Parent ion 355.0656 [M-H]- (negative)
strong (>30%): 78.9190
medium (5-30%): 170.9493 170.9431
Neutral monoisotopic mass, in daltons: 356.0736. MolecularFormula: C15H21BrN2O3. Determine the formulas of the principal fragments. 170.9431 C6H4BrO-, 78.9190 Br-. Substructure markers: 78.9190 = bromide. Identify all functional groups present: amide; alcohol; secondary amine; benzene ring; pyrrolidine; aryl bromide. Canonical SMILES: CC1(C(=O)NCC(O)COc2ccccc2Br)CCNC1. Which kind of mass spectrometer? Bruker timsTOF Pro 2. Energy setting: 60 eV. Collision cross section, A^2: 175.6.
